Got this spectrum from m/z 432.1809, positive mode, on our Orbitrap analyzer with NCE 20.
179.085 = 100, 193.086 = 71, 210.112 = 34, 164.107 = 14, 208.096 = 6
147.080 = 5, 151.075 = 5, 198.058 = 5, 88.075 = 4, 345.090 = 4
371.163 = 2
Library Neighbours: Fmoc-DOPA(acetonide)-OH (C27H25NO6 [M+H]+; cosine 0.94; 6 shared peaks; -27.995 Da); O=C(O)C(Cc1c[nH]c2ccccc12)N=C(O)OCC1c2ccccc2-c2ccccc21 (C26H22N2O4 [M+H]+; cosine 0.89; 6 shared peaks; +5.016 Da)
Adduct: [M+H]+
Candidate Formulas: C26H25NO5 (+0.8 ppm), C19H30F5NS2 (-0.8 ppm), C14H28F2N5O6P (-2.1 ppm), C17H32Cl2FN3O4 (-4.1 ppm), C13H30ClN7O5S (+4.3 ppm); 75 CHNOPSFCl formulas within 5 ppm
Formula: C26H25NO5
Name: Fmoc-D-2,6-Dimethyltyrosine
Smiles: Cc1cc(O)cc(C)c1CC(NC(=O)OCC1c2ccccc2-c2ccccc21)C(=O)O
